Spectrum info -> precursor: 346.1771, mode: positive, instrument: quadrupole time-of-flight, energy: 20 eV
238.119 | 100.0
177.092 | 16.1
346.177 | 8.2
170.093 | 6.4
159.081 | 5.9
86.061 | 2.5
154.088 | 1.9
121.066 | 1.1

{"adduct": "[M+H]+", "formula": "C18H23N3O4", "fragments": "238.119 C11H16N3O3+; 177.092 C11H13O2+; 170.093 C7H12N3O2+", "smiles": "Cc1noc(C2CC(O)CN2C(=O)CCCOc2ccccc2C)n1", "name": "1-[(2R,4R)-4-hydroxy-2-(3-methyl-1,2,4-oxadiazol-5-yl)pyrrolidin-1-yl]-4-(2-methylphenoxy)butan-1-one"}
